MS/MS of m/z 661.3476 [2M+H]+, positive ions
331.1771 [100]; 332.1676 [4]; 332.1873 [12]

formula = C17H22N4O3
fragments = 331.1771 C17H23N4O3+
rdbe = 9
instrument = Bruker timsTOF Pro 2
collision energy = 40 eV
ccs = 258.4
